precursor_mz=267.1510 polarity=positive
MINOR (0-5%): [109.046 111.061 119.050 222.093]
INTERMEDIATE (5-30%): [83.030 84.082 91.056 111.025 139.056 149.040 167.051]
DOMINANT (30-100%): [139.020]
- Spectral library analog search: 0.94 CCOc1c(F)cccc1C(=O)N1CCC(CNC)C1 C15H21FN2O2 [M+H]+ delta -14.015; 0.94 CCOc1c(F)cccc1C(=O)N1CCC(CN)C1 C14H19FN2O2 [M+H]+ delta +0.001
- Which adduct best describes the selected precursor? [M+H]+
- Molecule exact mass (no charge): 266.1431
- Formula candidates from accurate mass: C11H20F2N2O3 (-1.8 ppm), C14H19FN2O2 (+2.5 ppm), C13H24ClFO2 (-4.4 ppm), C9H20ClFN6 (+5.7 ppm), C17H18N2O (+6.8 ppm); 12 CHNOPSFCl formulas within 10 ppm
- What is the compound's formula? C14H19FN2O2
- What's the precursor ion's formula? C14H20FN2O2+
- Which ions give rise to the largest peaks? 149.040 C9H6FO+; 139.056 C8H8FO+; 139.020 C7H4FO2+
- Neutral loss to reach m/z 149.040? C5H14N2O
- Which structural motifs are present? amide; secondary amine; benzene ring; pyrrolidine; aryl fluoride
- Structure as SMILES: c1ccc(C(=O)NCC2CCCN2)c(OCC)c1F
- Name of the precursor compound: 2-ethoxy-3-fluoro-N-[(pyrrolidin-2-yl)methyl]benzamide
- Which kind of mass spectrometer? Bruker timsTOF Pro 2
- CE: 40 eV
- Collision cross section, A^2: 161.5
